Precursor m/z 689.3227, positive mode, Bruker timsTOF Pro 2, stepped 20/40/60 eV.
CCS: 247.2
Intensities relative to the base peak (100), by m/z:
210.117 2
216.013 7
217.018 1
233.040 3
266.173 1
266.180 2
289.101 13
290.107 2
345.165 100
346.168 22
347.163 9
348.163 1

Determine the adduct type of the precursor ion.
[2M+H]+
Give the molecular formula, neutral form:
C16H25FN2O3S
Candidate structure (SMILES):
CC(C)CN(CC(C)C)C(=O)c1ccc(F)c(NS(C)(=O)=O)c1
Chemical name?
4-fluoro-3-methanesulfonamido-N,N-bis(2-methylpropyl)benzamide
